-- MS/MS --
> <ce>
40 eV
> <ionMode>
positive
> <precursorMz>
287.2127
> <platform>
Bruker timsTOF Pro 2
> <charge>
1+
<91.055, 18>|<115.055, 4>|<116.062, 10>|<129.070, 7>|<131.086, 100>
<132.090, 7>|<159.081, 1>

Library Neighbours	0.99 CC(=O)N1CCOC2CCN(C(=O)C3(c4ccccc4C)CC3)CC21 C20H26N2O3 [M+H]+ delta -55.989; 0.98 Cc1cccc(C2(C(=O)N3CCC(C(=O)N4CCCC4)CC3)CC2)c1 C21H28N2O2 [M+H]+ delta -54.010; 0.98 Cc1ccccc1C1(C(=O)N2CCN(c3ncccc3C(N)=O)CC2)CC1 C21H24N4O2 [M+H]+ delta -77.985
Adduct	[M+H]+
Formula	C18H26N2O
Smiles	Cc1cccc(C2(C(=O)NCC(C3CC3)N(C)C)CC2)c1
